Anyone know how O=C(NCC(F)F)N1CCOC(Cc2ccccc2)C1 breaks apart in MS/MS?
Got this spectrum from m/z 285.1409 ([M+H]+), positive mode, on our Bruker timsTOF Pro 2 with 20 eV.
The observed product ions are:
mz_array: [74.0605,91.0547,117.0704,178.1232,204.1029,285.1414]
intensity_array: [3,7,10,100,2,33]
Ion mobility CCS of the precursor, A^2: 159.4
